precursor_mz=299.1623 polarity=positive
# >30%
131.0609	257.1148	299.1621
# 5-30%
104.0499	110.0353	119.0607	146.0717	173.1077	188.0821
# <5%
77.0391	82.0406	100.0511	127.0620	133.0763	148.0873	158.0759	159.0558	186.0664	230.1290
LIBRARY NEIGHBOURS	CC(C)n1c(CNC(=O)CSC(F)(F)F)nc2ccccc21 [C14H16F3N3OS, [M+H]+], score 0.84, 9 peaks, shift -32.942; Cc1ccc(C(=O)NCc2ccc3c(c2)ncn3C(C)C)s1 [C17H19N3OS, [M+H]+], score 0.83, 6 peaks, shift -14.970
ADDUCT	[M+H]+
FORMULA	C15H18N6O
FRAGMENTS	257.1148 C12H13N6O+; 188.0821 C10H10N3O+; 173.1077 C11H13N2+; 146.0717 C8H8N3+; 131.0609 C8H7N2+; 119.0607 C7H7N2+; 110.0353 C4H4N3O+; 77.0391 C6H5+
SMILES	CC(C)n1c(CNC(=O)Cn2cncn2)nc2ccccc21
INSTRUMENT	Bruker timsTOF Pro 2
COLLISION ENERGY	stepped 20/40/60 eV
CCS	170.0
